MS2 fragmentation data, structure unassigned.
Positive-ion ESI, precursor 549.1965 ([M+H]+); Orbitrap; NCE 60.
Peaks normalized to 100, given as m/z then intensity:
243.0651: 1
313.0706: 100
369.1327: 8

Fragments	369.1327 C21H21O6+; 313.0706 C17H13O6+
Neutral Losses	C6H12O6 (a hexose) to 369.1327
Formula	C27H32O12
Groups	phenol; alcohol; methoxy; glycoside; benzene ring
Smiles	COc1ccc(-c2oc3c(CCC(C)(C)O)c(OC4OC(CO)C(O)C(O)C4O)cc(O)c3c(=O)c2O)cc1
Name	Maohuoside A
